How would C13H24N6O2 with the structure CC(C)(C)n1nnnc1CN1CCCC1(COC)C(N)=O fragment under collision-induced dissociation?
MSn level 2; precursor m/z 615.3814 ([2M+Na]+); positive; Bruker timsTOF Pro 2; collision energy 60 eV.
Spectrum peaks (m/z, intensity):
strong (>30%): 193.096 263.124 [C11H15N6O2+]
medium (5-30%): 171.114 206.092 235.117 319.186 [C13H24N6NaO2+]
weak (<5%): 114.093 [C6H12NO+] 161.069 [C7H10N2NaO+] 163.085 [C7H12N2NaO+]
Collision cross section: 239.9
